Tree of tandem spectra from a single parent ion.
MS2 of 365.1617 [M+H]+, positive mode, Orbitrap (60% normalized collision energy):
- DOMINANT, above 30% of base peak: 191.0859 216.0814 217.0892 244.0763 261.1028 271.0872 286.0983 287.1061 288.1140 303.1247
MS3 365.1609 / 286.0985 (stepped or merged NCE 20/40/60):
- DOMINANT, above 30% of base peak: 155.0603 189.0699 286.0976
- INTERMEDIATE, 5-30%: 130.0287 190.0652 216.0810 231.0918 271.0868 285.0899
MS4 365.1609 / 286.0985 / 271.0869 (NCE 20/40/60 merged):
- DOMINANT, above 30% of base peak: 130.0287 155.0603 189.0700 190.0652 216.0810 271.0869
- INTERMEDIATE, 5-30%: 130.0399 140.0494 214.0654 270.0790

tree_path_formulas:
C20H21N4O3+, minus C2H9NO2 gives C18H12N3O+, minus HN gives C18H11N2O+
Formula: C20H20N4O3
Smiles: CON=C(N)c1ccc(-c2ccc(-c3ccc(C(N)=NOC)cc3)o2)cc1
